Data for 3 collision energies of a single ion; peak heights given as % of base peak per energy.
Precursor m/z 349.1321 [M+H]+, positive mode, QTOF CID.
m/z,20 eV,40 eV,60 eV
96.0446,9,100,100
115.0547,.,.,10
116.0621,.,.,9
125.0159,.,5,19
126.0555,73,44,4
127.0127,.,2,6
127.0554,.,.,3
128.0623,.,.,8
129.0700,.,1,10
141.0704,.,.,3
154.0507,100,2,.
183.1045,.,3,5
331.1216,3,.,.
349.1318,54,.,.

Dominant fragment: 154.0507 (C7H8NO3+) at low energy, 96.0446 (C5H6NO+) at high energy.
1. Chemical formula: C18H21ClN2O3
2. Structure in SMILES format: Cc1cc(COCC(=O)N2CCCCC2c2cccc(Cl)c2)no1
